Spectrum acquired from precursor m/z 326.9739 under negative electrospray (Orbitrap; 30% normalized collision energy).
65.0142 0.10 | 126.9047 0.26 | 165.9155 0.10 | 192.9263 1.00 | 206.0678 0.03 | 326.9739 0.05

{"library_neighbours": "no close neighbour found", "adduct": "[M-H]-", "neutral_mass": "327.9821", "formula": "C10H9IN4O", "diagnostic_ions": "126.9047 = iodide", "smiles": "O=C(NCc1ccccn1)c1[nH]ncc1I"}
